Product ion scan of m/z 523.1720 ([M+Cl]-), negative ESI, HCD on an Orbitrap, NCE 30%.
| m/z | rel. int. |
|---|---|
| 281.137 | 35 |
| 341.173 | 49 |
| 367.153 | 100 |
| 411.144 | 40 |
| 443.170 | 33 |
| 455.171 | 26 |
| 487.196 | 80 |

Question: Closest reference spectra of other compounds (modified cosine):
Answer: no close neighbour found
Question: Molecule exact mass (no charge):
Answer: 488.2046
Question: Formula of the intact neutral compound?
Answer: C26H32O9
Question: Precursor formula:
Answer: C26H32ClO9-
Question: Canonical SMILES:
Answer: C=C1CC2C3(C)C(=C(O)C(=O)C2(C)C2(C(=O)OC)C(=O)C(C)OC(=O)C12C)C(C)(C)C(=O)CC3O
